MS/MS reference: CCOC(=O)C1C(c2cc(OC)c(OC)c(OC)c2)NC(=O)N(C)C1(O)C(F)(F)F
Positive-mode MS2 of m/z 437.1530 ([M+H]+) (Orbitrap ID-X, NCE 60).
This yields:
m/z Abund ion
128.0311 32
135.0672 36 C8H9NO+
154.0617 99 C8H10O3+
169.0853 54 C9H13O3+
190.0618 42 C11H10O3+
196.0961 100 C10H14NO3+
221.0802 34 C12H13O4+
222.0754 60 C11H12NO4+
